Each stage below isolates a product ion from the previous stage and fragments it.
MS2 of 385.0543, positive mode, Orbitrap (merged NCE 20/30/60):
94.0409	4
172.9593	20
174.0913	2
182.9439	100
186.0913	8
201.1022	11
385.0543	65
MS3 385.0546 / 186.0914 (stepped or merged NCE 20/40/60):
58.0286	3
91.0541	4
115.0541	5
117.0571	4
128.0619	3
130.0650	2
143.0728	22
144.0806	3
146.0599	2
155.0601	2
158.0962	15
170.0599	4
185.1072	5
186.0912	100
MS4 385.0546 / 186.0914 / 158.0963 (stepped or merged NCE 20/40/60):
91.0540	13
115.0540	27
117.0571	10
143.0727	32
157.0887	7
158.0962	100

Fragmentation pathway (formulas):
C19H18BrN2O2+, minus C7H6BrNO gives C12H12NO+, minus CO gives C11H12N+
Q: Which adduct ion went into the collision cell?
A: [M+H]+
Q: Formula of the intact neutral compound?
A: C19H17BrN2O2
Q: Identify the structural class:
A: Benzene and substituted derivatives
Q: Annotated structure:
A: CN1C(=O)C2(CCN(C(=O)c3cccc(Br)c3)C2)c2ccccc21
